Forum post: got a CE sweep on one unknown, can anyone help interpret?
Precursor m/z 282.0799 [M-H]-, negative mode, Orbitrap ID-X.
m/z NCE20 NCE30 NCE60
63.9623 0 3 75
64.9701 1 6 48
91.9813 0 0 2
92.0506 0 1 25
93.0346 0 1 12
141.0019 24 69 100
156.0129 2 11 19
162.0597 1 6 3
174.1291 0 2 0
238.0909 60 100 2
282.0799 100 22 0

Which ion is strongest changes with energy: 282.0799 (C13H16NO4S-) at the low end, 141.0019 (C6H5O2S-) at the high end.
Question: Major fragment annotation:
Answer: 238.0909 C12H16NO2S-; 156.0129 C6H6NO2S-; 141.0019 C6H5O2S-; 93.0346 C6H5O-; 64.9701 HO2S-; 63.9623 O2S-
Question: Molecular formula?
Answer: C13H17NO4S
Question: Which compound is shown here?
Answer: [1-(Phenylsulfonyl)piperidin-3-yl]acetic acid
Question: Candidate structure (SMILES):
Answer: S(=O)(=O)(c1ccccc1)N1CCCC(CC(=O)O)C1
